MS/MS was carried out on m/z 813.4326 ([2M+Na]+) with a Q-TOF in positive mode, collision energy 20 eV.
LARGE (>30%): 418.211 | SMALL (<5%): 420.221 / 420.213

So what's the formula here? C23H29N3O3
Sum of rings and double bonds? 11
